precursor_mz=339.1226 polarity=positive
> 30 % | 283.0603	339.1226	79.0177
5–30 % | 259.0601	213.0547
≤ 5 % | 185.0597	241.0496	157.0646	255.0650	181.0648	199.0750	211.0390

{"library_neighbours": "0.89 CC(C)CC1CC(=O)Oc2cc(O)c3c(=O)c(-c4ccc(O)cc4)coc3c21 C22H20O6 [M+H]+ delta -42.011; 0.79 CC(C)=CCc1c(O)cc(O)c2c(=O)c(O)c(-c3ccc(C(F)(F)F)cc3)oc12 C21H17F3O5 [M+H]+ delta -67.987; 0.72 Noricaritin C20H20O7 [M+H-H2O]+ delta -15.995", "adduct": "[M+H]+", "candidate_formulas": "C20H18O5 (-0.3 ppm), C10H22ClF3N4OS (-0.5 ppm), C12H20ClFN4O4 (-1.1 ppm), C13H21ClF2N4S (+2.9 ppm); 40 CHNOPSFCl formulas within 5 ppm", "formula": "C20H18O5", "fragments": "283.0603 C16H11O5+, 241.0496 C14H9O4+, 213.0547 C13H9O3+, 185.0597 C12H9O2+", "rdbe": "12", "np_class": "Shikimates and Phenylpropanoids; Isoflavonoids", "smiles": "CC(C)=CCc1c(O)cc(O)c2c(=O)c(-c3ccc(O)cc3)coc12", "name": "Lupiwighteone", "reported_from": "Glycyrrhiza uralensis, Vigna angularis and others", "instrument": "Orbitrap ID-X", "collision_energy": "stepped or merged NCE 20/45/60"}
